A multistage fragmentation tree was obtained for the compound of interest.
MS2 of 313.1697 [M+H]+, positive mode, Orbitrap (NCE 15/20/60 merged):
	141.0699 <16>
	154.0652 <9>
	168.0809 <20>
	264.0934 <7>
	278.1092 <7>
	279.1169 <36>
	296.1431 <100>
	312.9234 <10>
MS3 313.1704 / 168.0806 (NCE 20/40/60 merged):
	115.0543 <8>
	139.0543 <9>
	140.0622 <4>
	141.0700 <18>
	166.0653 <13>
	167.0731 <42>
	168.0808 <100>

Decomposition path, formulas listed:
C22H21N2+, minus C10H11N gives C12H10N+
FORMULA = C22H20N2
SMILES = c1ccc2cccc(C(N)C(N)c3cccc4ccccc34)c2c1
NAME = (1R,2R)-1,2-Di(naphthalen-1-yl)ethane-1,2-diamine
